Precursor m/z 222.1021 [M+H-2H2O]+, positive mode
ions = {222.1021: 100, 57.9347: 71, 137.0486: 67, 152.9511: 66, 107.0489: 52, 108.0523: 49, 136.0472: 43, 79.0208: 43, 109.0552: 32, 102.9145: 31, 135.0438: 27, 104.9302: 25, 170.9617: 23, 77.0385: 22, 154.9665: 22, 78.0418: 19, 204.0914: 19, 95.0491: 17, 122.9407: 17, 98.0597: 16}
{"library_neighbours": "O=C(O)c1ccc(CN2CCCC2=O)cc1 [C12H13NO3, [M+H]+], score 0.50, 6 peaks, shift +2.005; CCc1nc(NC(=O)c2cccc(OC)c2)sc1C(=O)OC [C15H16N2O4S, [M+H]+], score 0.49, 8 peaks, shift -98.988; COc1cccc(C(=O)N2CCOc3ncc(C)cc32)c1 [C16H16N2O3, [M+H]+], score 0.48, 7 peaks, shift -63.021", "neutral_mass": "257.1164", "formula": "C14H15N3O2", "fragments": "77.0385 C6H5+", "diagnostic_ions": "77.0385 = phenyl", "smiles": "n12c(nnc1-c1cccc(C)c1)CCC(C(=O)O)C2", "instrument": "Orbitrap ID-X, MSn scans merged into one pseudo-MS2", "collision_energy": "merged NCE 20/30/40/60"}
